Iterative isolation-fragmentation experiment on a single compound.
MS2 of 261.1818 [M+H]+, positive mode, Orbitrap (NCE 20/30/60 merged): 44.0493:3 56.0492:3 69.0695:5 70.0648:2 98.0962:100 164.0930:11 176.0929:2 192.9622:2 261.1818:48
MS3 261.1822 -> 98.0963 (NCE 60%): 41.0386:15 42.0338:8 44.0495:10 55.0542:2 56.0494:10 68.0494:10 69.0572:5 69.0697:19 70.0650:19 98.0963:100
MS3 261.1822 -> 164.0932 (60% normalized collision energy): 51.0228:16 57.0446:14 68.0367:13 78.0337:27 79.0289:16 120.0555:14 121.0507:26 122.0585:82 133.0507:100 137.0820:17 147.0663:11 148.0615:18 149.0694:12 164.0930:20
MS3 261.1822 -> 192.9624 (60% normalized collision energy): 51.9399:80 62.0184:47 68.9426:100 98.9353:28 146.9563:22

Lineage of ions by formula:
C13H21N6+ -(C7H9N5)-> C6H12N+
C13H21N6+ -(C6H11N)-> C7H10N5+
Elemental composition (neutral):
C13H20N6
Which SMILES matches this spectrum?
CN(CC1CCNCC1)c1ncnc2c1cnn2C
